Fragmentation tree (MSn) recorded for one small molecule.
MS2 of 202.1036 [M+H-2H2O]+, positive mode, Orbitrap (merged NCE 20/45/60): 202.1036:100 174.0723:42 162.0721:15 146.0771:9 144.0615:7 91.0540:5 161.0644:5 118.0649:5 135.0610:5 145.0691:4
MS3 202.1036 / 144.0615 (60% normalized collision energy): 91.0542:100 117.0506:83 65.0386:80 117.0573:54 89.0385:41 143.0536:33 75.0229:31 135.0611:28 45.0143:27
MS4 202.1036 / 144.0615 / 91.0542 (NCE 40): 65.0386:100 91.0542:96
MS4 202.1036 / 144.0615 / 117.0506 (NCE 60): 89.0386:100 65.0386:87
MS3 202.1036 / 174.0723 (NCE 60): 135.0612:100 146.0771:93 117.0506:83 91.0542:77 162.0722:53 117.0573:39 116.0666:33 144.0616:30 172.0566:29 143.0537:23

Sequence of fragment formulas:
C11H13BNO2+, minus C3H6O gives C8H7BNO+, minus CBNO gives C7H7+
C11H13BNO2+, minus C3H6O gives C8H7BNO+, minus CHN gives C7H6BO+
C11H13BNO2+, minus C2H4 gives C9H9BNO2+
Formula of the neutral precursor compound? C11H16BNO4
Is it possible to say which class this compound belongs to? Benzenoids > Phenol ethers
SMILES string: NCC1OB(O)c2c(OCCCO)cccc21
Common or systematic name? Epetraborole
